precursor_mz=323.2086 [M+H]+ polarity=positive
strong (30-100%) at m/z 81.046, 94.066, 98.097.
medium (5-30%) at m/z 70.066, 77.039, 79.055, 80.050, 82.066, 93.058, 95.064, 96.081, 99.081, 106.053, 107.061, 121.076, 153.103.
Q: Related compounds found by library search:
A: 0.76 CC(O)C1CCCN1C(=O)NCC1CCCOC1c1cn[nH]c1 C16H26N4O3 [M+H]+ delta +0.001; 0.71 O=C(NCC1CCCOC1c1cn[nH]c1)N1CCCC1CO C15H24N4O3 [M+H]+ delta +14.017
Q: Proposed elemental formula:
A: C16H26N4O3
Q: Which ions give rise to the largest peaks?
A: 107.061 C6H7N2+; 98.097 C6H12N+; 94.066 C6H8N+; 81.046 C4H5N2+; 80.050 C5H6N+
Q: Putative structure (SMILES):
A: CC1C(O)CCCN1C(=O)NCC1CCCOC1c1cn[nH]c1
Q: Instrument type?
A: Bruker timsTOF Pro 2
Q: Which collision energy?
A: 60 eV
Q: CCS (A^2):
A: 178.3
